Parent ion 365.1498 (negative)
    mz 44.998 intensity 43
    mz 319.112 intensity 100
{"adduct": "[M+Cl]-", "neutral_mass": "330.1804", "candidate_formulas": "C16H22N6O2 (-0.1 ppm), C12H27FN2O7 (+0.5 ppm), C11H22F4N6O (+3.9 ppm), C13H28F2N2O3S (+4.6 ppm); 16 CHNOPSFCl formulas within 5 ppm", "formula": "C16H22N6O2", "rdbe": "9", "instrument": "Orbitrap ID-X", "collision_energy": "NCE 15%"}
